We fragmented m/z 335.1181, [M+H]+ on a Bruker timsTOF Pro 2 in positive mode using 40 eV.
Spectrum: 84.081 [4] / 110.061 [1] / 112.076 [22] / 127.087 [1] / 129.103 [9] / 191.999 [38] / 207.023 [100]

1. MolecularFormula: C15H18N4O3S
2. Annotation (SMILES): COc1cccc2sc(NC(=O)N3CCC(C(N)=O)CC3)nc12
